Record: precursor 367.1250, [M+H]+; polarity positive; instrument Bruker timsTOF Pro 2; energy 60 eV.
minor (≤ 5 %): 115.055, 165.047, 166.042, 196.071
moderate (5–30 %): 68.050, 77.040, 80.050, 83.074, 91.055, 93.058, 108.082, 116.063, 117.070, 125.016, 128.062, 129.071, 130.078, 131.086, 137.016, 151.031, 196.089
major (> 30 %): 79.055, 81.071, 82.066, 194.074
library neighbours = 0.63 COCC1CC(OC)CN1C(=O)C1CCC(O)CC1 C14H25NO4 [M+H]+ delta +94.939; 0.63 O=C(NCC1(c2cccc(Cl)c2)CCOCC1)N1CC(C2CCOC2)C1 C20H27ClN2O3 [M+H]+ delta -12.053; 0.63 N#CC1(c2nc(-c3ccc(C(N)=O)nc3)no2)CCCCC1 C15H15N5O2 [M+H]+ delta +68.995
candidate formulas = C12H22ClF3N2O5 (+2.2 ppm), C18H23ClN2O2S (+2.3 ppm), C13H24Cl2N6S (+4.6 ppm); 116 CHNOPSFCl formulas within 10 ppm
formula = C18H23ClN2O2S
fragments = 194.074 C11H13ClN+; 81.071 C6H9+; 79.055 C6H7+
smiles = N#CC1(CS(=O)(=O)N2CCC(c3ccc(Cl)cc3)CC2)CCCC1
